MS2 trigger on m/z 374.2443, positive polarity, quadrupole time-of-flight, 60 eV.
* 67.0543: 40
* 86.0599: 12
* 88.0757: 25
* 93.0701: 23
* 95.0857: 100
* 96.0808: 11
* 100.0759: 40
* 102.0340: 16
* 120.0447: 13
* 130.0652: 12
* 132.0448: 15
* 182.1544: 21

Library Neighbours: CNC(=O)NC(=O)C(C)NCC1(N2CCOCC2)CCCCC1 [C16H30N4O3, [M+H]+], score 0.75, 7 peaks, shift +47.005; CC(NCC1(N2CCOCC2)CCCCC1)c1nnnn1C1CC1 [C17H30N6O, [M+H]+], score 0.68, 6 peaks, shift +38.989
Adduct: [M+H]+
Neutral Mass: 373.2365
Candidate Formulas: C21H31N3O3 (+1.3 ppm), C19H33F2N3S (+1.9 ppm), C18H35ClF3NO (+2.9 ppm), C15H33F2N3O5 (-4.8 ppm), C14H28FN9O2 (+5.4 ppm); 29 CHNOPSFCl formulas within 10 ppm
Formula: C21H31N3O3
Fragments: 182.1544 C11H20NO+, 132.0448 C8H6NO+, 102.0340 C7H4N+, 100.0759 C5H10NO+, 95.0857 C7H11+, 93.0701 C7H9+, 88.0757 C4H10NO+, 67.0543 C5H7+
Diagnostic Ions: 100.0759 = methylene-morpholinium
Smiles: N#Cc1ccc(OCC(O)CNCC2(N3CCOCC3)CCCCC2)cc1
